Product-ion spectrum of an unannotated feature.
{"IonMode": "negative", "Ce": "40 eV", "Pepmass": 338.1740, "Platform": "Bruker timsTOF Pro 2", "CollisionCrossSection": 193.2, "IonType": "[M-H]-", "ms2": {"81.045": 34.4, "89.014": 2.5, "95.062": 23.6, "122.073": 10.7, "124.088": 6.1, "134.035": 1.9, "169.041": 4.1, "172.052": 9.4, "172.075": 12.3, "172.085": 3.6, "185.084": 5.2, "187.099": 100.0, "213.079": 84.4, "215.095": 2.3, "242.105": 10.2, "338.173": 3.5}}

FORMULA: C17H21N7O
SMILES: Cc1cc(C)n(-c2ccc(NC(=O)N(C)Cc3cnn(C)c3)cn2)n1
